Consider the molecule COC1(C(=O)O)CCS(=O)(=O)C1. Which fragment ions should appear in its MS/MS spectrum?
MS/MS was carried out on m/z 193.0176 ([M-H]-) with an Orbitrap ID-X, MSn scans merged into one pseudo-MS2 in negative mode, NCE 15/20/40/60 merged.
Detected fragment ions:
{63.962, 1000} {64.970, 247} {69.034, 20} {79.957, 33} {97.029, 205} {117.001, 589} {149.026, 64} {160.991, 558} {193.017, 229}
